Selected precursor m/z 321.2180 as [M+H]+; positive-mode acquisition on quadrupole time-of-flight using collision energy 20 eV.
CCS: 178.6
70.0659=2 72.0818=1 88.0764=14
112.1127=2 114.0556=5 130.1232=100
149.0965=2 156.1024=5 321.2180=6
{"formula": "C18H28N2O3", "fragments": "156.1024 C8H14NO2+; 130.1232 C7H16NO+; 88.0764 C4H10NO+", "smiles": "C1CN(C(=O)NCCc2ccc(OCC)cc2)CC(C)OC1C"}
